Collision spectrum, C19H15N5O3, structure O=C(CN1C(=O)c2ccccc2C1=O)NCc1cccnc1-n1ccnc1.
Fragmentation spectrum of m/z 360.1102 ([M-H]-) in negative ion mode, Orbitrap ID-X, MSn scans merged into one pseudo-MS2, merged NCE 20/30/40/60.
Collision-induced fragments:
- Big peaks, > 30 %: 41.998 146.025
- Mid-size peaks, 5–30 %: 67.030 132.046 160.040 360.109
- Small peaks, ≤ 5 %: 199.062
